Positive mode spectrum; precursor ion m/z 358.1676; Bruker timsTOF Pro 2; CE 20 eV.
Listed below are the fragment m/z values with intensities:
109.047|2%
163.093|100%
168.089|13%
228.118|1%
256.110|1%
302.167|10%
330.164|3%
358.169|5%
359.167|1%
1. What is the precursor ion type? [M+H]+
2. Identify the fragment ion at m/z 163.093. C11H12F+
3. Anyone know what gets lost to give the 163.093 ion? C7H9N5O2
4. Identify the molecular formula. C18H20FN5O2
5. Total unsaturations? 11
6. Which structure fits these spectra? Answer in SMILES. C1(n2cc(C(N)=O)nn2)CN(C(=O)C2(c3ccc(F)cc3)CCCC2)C1
